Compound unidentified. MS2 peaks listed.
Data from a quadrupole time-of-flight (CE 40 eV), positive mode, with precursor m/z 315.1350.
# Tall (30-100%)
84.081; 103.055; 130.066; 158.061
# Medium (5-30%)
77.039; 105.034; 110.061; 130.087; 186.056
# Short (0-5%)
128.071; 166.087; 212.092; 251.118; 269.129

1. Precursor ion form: [M+H]+
2. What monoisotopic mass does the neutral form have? 314.1267
3. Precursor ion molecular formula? C17H19N2O4+
4. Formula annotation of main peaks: 158.061 C10H8NO+, 130.066 C9H8N+, 84.081 C5H10N+
5. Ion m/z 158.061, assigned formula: C10H8NO+
6. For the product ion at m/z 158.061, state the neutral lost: C7H11NO3
7. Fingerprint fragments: 84.081 = tetrahydropyridinium (piperidine type); 77.039 = phenyl
8. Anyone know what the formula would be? C17H18N2O4
9. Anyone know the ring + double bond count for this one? 10
10. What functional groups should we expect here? carboxylic acid, amide, benzene ring, piperidine
11. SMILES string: O=C(O)C1CCCCN1C(=O)Cc1coc(-c2ccccc2)n1
